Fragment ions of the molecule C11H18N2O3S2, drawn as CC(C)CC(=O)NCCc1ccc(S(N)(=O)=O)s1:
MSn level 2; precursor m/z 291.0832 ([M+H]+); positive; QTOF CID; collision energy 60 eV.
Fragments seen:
strong (>30%): 93.0579 97.0110 99.0270 109.0111 110.0190
medium (5-30%): 82.0655 92.0504 108.0035 125.0062 126.0378 127.0210
weak (<5%): 80.0510
Collision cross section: 161.8
